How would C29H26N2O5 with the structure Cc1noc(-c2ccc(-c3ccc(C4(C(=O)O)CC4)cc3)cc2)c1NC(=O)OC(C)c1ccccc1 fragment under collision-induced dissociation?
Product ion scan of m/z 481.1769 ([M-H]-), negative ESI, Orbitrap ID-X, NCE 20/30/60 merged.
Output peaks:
65.998:88 121.066:142 246.091:254 247.099:96 272.107:67 274.074:47 287.118:77 288.126:225 291.089:194 299.081:202 300.089:89 313.097:288 314.105:733 315.112:999 316.120:123 320.091:87 332.092:46 359.102:141 437.185:63 481.174:196
